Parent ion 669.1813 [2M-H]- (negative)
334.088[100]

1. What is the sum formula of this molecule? C15H17N3O4S
2. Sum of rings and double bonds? 9
3. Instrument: Bruker timsTOF Pro 2
4. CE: 20 eV
5. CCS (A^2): 239.5
